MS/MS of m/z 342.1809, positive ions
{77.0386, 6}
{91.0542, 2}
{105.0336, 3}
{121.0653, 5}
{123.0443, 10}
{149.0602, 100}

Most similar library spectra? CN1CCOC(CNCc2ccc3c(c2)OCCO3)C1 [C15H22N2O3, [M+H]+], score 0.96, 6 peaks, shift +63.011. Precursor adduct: [M+H]+. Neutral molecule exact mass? 341.1739. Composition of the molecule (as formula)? C19H23N3O3. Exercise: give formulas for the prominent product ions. 149.0602 C9H9O2+; 123.0443 C7H7O2+; 121.0653 C8H9O+; 105.0336 C7H5O+; 77.0386 C6H5+. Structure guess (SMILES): Cc1nn(Cc2ccc3c(c2)OCCO3)c(C)c1C1CCCC(=O)N1. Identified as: 6-{1-[(2,3-dihydro-1,4-benzodioxin-6-yl)methyl]-3,5-dimethyl-1H-pyrazol-4-yl}piperidin-2-one. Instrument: Bruker timsTOF Pro 2. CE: stepped 20/40/60 eV. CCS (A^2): 189.1.
